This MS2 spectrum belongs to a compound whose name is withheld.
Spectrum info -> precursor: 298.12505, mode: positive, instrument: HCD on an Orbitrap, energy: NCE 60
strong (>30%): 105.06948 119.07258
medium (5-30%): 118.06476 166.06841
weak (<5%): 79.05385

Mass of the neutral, [M+H-H2O]+ basis: 298.12505 + 17.0033 = 315.1283 Da
The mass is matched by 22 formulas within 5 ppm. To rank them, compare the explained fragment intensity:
C11H18FN7OS +1.8 ppm, 100%
C18H21NO2S -3.1 ppm, 100%
C10H17N7O5 -2.5 ppm, 96%
Tie-break: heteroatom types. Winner C18H21NO2S (-3.1 ppm, RDBE 9); runner-up C11H18FN7OS needs more element kinds.
Can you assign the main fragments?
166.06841 C9H12NS+, loss of C9H8O
119.07258 C8H9N+, loss of C10H11OS
118.06476 C8H8N+, loss of C10H12OS
105.06948 C8H9+, loss of C10H11NOS
Portions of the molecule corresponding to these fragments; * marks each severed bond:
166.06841 *NCC(*)c1ccc(SC)cc1
105.06948 *Cc1cccc(C)c1
Match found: C18H21NO2S / CSc1ccc(C(O)CNC(=O)Cc2cccc(C)c2)cc1
Any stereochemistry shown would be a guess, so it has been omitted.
